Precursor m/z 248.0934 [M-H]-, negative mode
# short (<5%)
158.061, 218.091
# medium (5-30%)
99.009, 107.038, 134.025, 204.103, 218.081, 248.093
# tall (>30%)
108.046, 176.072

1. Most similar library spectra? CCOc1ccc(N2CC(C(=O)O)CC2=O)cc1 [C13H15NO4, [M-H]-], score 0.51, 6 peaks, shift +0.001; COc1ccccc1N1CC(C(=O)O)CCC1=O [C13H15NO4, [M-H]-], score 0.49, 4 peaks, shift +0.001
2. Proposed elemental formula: C13H15NO4
3. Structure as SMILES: CCOc1ccccc1N1CC(C(=O)O)CC1=O
4. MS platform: Bruker timsTOF Pro 2
5. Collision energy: 20/40/60 eV combined
6. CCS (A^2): 159.2
